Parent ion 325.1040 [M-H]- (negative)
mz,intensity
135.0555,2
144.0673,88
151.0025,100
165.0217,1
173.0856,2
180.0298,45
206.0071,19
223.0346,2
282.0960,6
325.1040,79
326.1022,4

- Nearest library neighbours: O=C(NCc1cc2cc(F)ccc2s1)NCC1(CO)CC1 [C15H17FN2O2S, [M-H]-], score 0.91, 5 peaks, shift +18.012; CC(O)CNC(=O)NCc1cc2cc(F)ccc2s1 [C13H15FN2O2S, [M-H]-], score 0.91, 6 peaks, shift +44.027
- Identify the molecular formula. C15H19FN2O3S
- Structure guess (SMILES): COCCC(CO)NC(=O)NCc1cc2cc(F)ccc2s1
- Instrument: Bruker timsTOF Pro 2
- Which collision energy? 20/40/60 eV combined
- Collision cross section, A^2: 178.9
